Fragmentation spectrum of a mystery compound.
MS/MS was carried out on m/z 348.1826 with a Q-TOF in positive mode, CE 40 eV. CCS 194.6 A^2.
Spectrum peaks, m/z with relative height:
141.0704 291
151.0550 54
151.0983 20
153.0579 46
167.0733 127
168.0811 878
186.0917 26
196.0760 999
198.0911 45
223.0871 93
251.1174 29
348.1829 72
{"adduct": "[M+H]+", "precursor_ion": "C20H22N5O+", "fragments": "196.0760 C13H10NO+; 168.0811 C12H10N+; 167.0733 C12H9N+", "formula": "C20H21N5O", "smiles": "CCc1nnc2n1CCN(C(=O)c1ccc(-c3ccccc3)nc1C)C2"}
